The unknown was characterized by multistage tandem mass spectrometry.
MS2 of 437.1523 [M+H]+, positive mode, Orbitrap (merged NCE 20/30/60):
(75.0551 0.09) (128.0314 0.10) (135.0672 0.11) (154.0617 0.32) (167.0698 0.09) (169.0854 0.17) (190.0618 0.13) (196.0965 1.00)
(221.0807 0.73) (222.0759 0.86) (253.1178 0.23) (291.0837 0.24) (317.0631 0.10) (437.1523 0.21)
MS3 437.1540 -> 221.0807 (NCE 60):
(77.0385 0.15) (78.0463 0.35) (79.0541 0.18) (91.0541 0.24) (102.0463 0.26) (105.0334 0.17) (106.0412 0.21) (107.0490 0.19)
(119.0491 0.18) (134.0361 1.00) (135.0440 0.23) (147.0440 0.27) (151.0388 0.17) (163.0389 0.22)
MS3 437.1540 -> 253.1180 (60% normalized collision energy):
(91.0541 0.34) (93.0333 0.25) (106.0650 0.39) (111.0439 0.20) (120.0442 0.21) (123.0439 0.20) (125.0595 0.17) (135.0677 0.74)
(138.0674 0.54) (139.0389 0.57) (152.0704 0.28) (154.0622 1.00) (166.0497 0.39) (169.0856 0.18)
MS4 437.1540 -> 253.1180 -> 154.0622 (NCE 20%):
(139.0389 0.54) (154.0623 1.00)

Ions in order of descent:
C18H24F3N2O7+ -(C6H11F3N2O3)-> C12H13O4+
C18H24F3N2O7+ -(C6H7F3O3)-> C12H17N2O4+ -(C4H7N2O)-> C8H10O3+
Q: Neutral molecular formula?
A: C18H23F3N2O7
Q: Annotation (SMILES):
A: CCOC(=O)C1C(c2cc(OC)c(OC)c(OC)c2)NC(=O)N(C)C1(O)C(F)(F)F
